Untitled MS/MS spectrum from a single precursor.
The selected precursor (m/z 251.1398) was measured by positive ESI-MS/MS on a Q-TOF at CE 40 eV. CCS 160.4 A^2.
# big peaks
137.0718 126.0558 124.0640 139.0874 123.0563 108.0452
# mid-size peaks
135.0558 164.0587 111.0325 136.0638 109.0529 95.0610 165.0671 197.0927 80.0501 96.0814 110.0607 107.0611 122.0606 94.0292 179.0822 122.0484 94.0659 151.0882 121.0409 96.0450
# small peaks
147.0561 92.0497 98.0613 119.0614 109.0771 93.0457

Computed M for [M+H]+: 251.1398 - 1.0073 = 250.1325
Exam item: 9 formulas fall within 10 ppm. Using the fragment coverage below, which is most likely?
C13H18N2O3 +3.1 ppm, 100%
C8H19ClN6O +6.5 ppm, 44%
C11H15FN6 -6.8 ppm, 46%
C7H19N6O2P +7.2 ppm, 62%
The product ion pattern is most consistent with C13H18N2O3 (mass error +3.1 ppm, RDBE 6).
Reading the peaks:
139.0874 C7H11N2O+, loss of C6H8O2
137.0718 C7H9N2O+, loss of C6H10O2
135.0558 C7H7N2O+, loss of C6H12O2
126.0558 C6H8NO2+, loss of C7H11NO
124.0640 C6H8N2O+, loss of C7H11O2
123.0563 C6H7N2O+, loss of C7H12O2
108.0452 C6H6NO+, loss of C7H13NO2
Result: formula C13H18N2O3, SMILES N(C)(C(=O)COCC1CC1)c1ccc(OC)nc1
